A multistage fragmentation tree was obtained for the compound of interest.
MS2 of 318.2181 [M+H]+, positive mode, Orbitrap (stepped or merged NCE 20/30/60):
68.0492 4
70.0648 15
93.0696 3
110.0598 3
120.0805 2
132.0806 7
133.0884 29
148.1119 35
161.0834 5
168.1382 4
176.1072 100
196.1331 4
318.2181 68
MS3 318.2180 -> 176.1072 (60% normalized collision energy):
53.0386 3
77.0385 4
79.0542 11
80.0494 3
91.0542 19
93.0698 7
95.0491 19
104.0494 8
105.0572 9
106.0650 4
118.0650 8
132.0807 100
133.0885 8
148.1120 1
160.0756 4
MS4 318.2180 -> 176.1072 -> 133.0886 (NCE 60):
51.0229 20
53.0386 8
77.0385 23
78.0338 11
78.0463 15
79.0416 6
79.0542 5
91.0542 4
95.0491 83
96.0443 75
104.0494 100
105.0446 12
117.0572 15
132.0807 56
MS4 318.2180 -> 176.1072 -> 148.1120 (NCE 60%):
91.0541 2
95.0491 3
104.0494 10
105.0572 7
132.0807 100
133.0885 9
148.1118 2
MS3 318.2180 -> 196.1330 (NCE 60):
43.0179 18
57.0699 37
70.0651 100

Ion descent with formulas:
C18H28N3O2+ -(C7H14N2O)-> C11H14NO+ -(C2H3O)-> C9H11N+
C18H28N3O2+ -(C7H14N2O)-> C11H14NO+ -(CO)-> C10H14N+
Best-fit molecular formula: C18H27N3O2. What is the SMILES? CCc1nc(C(C)C)ccc1C(=O)N1CCCN(C(C)=O)CC1.
